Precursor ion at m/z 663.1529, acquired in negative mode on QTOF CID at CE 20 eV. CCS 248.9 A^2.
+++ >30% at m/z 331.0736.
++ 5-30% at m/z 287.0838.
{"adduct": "[2M-H]-", "formula": "C16H13FN2O5", "fragments": "331.0736 C16H12FN2O5-, 287.0838 C15H12FN2O3-", "groups": "carboxylic acid; amide; lactam; benzene ring; furan; aryl fluoride", "smiles": "O=C(O)c1ccc(C(=O)NC2CCN(c3ccccc3F)C2=O)o1"}
